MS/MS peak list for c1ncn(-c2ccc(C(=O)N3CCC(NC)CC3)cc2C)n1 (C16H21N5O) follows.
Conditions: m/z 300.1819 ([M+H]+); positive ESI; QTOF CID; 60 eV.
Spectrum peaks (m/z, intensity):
[186.0671, 18] C10H8N3O+;
[159.0568, 17];
[158.0719, 6] C9H8N3+;
[157.0638, 4] C11H9O+;
[132.0448, 24] C8H6NO+;
[131.0611, 31];
[104.0500, 100] C7H6N+;
[103.0544, 2] C8H7+;
[102.0342, 2] C7H4N+;
[89.0389, 10] C7H5+;
[78.0352, 19] C5H4N+;
[77.0390, 36] C6H5+
Ion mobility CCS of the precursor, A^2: 179.8
